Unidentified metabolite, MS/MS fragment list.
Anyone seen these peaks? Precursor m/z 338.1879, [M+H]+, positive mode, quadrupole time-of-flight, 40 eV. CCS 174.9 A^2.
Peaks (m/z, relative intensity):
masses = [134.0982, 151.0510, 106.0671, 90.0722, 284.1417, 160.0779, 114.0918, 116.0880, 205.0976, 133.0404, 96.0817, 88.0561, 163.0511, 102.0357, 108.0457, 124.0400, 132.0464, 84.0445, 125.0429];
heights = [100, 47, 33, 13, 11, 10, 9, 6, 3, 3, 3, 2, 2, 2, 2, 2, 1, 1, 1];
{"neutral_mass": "337.1802", "precursor_ion": "C17H25FN3O3+", "formula": "C17H24FN3O3", "smiles": "O=C(NCc1ccnc(OC2CCC2)c1)N1CCCOC(CF)C1"}
